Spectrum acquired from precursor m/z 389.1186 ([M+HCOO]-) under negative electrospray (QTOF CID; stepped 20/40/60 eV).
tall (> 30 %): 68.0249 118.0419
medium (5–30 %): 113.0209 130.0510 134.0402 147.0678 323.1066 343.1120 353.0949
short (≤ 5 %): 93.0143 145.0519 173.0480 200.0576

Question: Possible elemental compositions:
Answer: C13H23F2O6P (+1.1 ppm), C15H27ClF2S2 (-2.0 ppm), C16H14F2N6O (+2.0 ppm), C14H24F3O2PS (+5.0 ppm), C13H24ClF2N2O2P (-8.1 ppm); 82 CHNOPSFCl formulas within 10 ppm
Question: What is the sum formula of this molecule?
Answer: C16H14F2N6O
Question: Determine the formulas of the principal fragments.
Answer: 343.1120 C16H13F2N6O-; 323.1066 C16H12FN6O-; 200.0576 C9H6N5O-; 147.0678 C7H7N4-; 134.0402 C8H5FN-; 113.0209 C6H3F2-; 93.0143 C6H2F-; 68.0249 C2H2N3-
Question: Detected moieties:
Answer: urea, benzene ring, pyridine, aryl fluoride
Question: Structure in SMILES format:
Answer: O=C(NCc1cc(F)ccc1F)NCc1cccnc1-n1cncn1
